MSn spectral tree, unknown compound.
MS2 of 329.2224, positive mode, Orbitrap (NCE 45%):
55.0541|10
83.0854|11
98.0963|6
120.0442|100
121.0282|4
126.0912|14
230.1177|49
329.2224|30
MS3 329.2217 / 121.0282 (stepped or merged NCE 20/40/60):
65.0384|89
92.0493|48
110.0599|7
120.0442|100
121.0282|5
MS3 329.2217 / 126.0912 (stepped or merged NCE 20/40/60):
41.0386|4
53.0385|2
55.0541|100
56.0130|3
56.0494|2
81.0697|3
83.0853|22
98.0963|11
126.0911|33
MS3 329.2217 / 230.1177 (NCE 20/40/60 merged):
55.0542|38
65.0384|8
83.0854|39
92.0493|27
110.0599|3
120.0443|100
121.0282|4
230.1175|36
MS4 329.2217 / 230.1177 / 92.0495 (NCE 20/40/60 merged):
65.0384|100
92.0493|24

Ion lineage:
C20H29N2O2+, minus C13H17NO gives C7H12NO+
C20H29N2O2+, minus C6H13N gives C14H16NO2+, minus C8H10O2 gives C6H6N+
In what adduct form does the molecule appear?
[M+H]+
What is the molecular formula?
C20H28N2O2
Structure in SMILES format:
O=C(Nc1ccc(C(=O)N2CCCCCC2)cc1)C1CCCCC1
